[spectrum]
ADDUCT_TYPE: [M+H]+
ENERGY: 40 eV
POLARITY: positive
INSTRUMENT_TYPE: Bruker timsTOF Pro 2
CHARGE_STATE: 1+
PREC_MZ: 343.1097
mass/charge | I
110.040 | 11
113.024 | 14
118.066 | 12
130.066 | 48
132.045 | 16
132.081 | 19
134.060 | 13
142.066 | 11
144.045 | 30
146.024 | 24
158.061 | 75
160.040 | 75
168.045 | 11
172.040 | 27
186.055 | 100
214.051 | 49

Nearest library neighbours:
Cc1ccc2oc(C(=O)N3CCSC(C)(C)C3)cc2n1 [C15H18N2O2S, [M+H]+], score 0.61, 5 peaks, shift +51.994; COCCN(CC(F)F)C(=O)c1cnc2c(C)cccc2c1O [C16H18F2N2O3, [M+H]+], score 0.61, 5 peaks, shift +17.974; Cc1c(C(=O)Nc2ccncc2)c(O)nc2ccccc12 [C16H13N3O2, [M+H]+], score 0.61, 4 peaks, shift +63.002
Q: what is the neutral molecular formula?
C18H15FN2O4
What's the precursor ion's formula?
C18H16FN2O4+
Note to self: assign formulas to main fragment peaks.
186.055 C11H8NO2+; 168.045 C11H6NO+; 146.024 C8H4NO2+; 134.060 C8H8NO+; 130.066 C9H8N+; 118.066 C8H8N+; 113.024 C5H5O3+; 110.040 C6H5FN+
Detected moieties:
carboxylic acid, amide, benzene ring, aryl fluoride
Suggested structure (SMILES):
O=C(Nc1cccc(F)c1)c1cccc(NC(=O)C2CC2C(=O)O)c1
Title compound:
2-({3-[(3-fluorophenyl)carbamoyl]phenyl}carbamoyl)cyclopropane-1-carboxylic acid
